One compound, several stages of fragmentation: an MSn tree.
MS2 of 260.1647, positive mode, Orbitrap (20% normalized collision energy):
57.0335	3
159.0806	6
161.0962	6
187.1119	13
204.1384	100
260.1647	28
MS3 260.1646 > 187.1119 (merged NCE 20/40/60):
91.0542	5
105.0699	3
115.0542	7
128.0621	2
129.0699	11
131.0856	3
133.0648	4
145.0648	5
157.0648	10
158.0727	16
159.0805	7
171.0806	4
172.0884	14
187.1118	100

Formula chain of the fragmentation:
C16H22NO2+ -(C3H7NO)-> C13H15O+
Name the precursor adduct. [M+H]+
What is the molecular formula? C16H21NO2
Identify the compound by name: Ramelteon
Elucidated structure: CCC(=O)NCCC1CCc2ccc3c(c21)CCO3
